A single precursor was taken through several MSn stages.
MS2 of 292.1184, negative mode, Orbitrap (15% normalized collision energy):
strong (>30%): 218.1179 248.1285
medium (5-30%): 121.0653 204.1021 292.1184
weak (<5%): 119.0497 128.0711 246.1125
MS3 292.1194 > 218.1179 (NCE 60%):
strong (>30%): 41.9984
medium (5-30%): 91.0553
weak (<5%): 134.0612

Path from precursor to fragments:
C15H18NO5- -(C2H2O3)-> C13H16NO2-
{"adduct": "[M-H]-", "formula": "C15H19NO5", "name": "2-methoxy-4-methyl-5-{[(oxolan-2-yl)methyl]carbamoyl}benzoic acid", "smiles": "COc1cc(C)c(C(=O)NCC2CCCO2)cc1C(=O)O"}
